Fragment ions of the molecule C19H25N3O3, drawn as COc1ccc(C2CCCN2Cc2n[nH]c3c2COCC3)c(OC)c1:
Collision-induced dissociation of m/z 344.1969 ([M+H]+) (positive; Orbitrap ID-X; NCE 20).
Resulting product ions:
strong (>30%): 206.1289 344.1966
medium (5-30%): 101.1070 191.1066 208.1333
weak (<5%): 70.0651 137.0712 154.0498
